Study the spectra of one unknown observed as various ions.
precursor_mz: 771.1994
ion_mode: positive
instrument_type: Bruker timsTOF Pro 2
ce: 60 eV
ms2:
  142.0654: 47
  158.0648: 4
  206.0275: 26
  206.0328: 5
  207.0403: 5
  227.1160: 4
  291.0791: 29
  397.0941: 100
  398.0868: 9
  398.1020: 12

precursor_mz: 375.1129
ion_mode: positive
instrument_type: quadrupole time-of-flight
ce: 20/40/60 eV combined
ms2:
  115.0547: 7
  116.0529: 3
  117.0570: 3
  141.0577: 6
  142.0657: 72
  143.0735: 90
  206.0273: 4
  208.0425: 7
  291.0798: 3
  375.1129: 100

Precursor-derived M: 374.1051 from 771.1994 as [2M+Na]+; 374.1056 from 375.1129 as [M+H]+.
Q: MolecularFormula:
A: C17H18N4O4S
Q: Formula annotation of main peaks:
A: from the [M+H]+ precursor, 291.0798 C14H15N2O3S+; 208.0425 C10H10NO2S+; 206.0273 C10H8NO2S+; 143.0735 C10H9N+; 142.0657 C10H8N+
Q: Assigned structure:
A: O=S(=O)(c1ccc(C)c2ncccc12)N1CCOCC1c1nc(C)no1
